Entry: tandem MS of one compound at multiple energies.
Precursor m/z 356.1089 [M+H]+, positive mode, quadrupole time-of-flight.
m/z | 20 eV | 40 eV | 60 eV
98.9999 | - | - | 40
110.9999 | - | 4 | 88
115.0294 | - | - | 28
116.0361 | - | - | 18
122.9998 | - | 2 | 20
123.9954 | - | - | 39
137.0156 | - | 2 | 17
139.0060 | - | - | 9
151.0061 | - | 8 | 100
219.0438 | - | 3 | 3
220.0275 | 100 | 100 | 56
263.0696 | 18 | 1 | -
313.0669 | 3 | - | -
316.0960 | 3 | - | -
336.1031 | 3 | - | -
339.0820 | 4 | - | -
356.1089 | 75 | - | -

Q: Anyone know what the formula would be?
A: C15H16ClF2N5O
Q: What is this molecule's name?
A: 1-[2-(3-chlorophenyl)-5-methyl-2H-1,2,3-triazole-4-carbonyl]-2-(difluoromethyl)piperazine
Q: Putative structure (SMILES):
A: Cc1nn(-c2cccc(Cl)c2)nc1C(=O)N1CCNCC1C(F)F
